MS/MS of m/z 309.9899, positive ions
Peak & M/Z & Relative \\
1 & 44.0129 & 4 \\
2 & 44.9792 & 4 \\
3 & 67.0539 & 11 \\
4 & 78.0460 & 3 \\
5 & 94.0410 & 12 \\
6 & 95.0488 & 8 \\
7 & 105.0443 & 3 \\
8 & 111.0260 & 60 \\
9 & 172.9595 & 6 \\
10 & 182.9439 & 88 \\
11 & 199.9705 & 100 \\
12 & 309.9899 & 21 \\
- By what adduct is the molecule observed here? [M+H]+
- Which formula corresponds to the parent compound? C13H12BrNOS
- Label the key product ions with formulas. 199.9705 C7H7BrNO+; 182.9439 C7H4BrO+; 111.0260 C6H7S+
- Annotated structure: O=C(NCCc1cccs1)c1ccccc1Br
- Instrument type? Orbitrap ID-X
- Which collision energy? merged NCE 15/20/60
